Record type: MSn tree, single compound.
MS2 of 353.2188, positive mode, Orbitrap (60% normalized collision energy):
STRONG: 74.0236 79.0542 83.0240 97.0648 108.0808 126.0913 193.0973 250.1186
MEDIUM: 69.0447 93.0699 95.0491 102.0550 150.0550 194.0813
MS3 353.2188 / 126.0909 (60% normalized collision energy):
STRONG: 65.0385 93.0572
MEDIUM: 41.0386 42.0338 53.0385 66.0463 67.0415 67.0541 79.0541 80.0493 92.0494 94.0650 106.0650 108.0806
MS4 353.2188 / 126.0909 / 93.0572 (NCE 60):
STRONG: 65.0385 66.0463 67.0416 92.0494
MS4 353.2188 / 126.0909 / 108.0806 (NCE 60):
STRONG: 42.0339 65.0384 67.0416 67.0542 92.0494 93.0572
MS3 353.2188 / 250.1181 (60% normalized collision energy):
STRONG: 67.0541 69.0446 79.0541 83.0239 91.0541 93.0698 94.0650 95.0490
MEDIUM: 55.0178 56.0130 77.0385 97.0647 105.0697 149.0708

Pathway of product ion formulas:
C17H29N4O4+, minus C10H17N3O3 gives C7H12NO+, minus CH5O gives C6H7N+
C17H29N4O4+, minus C10H17N3O3 gives C7H12NO+, minus H2O gives C7H10N+
C17H29N4O4+, minus C5H13NO gives C12H16N3O3+
So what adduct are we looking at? [M+H]+
Which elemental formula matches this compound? C17H28N4O4
Class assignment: Organoheterocyclic compounds / Pyrrolidines
Elucidated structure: N(CCCOCC)C(=O)N1CC(c2nc(C)no2)C2(CCOCC2)C1
